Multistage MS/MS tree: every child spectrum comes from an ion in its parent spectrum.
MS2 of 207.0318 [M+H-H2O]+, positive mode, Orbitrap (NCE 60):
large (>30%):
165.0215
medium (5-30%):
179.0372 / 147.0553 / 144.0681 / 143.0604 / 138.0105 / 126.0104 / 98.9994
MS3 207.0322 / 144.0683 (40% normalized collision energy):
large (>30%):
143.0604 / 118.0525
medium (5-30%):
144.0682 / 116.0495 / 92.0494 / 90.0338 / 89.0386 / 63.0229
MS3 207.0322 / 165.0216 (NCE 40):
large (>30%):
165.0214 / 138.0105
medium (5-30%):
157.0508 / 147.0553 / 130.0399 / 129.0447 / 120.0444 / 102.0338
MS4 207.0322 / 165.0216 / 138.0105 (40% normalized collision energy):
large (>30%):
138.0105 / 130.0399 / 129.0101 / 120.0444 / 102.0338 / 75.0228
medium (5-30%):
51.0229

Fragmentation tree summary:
C10H8ClN2O+, minus CClO gives C9H8N2+
C10H8ClN2O+, minus C2H2O gives C8H6ClN2+, minus CHN gives C7H5ClN+
{"formula": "C10H9ClN2O2", "smiles": "O=C(O)CCc1nc2c(Cl)cccc2[nH]1"}
